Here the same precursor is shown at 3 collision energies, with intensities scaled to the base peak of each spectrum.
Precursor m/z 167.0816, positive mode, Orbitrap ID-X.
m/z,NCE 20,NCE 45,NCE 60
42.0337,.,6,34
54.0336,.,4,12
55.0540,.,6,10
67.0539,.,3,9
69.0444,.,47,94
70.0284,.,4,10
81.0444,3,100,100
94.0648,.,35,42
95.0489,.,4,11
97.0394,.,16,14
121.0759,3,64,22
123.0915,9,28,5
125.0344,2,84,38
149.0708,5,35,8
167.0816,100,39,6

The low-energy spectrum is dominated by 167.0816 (C8H11N2O2+), the high-energy spectrum by 81.0444 (C4H5N2+).
adduct: [M+H]+
fragments: 149.0708 C8H9N2O+, 125.0344 C5H5N2O2+, 123.0915 C7H11N2+, 121.0759 C7H9N2+, 97.0394 C4H5N2O+, 81.0444 C4H5N2+, 69.0444 C3H5N2+
formula: C8H10N2O2
smiles: O=C(O)c1cnn2c1CCCC2
